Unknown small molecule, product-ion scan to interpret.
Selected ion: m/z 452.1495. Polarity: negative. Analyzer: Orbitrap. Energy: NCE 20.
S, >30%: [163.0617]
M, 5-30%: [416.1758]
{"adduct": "[M+Cl]-", "neutral_mass": "417.1801", "precursor_ion": "C23H23ClN5O3-", "formula": "C23H23N5O3", "groups": "methoxy; urea; benzene ring; furan", "smiles": "COc1ccc(C(NC(=O)NCc2nc(-c3ccco3)n[nH]2)c2ccc(C)cc2)cc1"}
